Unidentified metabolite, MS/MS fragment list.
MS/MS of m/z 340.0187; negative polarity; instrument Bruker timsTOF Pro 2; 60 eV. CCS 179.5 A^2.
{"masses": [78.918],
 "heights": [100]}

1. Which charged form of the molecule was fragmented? [M-H]-
2. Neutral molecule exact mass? 341.0263
3. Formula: C14H16BrNO4
4. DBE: 7
5. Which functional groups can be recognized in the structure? carboxylic acid; amide; benzene ring; aryl bromide
6. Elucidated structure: CC1(NC(=O)c2cc(Br)cc(C(=O)O)c2)CCCOC1
